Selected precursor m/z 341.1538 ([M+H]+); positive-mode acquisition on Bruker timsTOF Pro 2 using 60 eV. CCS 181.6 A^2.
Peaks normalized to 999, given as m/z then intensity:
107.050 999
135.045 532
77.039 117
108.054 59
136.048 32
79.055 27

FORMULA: C16H24N2O4S
SMILES: C1CN(Cc2ccc(C(=O)O)cc2)CCC1NS(=O)(=O)CCC
